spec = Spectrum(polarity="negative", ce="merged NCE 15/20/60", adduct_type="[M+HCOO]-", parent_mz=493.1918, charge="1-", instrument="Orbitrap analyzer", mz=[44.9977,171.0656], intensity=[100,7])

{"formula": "C22H29FN4O3S", "smiles": "CC1CCN(S(=O)(=O)c2cc(C(=O)N3CCN(c4ccccc4F)CC3)n(C)c2)CC1", "name": "1-(2-FLUOROPHENYL)-4-{1-METHYL-4-[(4-METHYLPIPERIDIN-1-YL)SULFONYL]-1H-PYRROLE-2-CARBONYL}PIPERAZINE"}
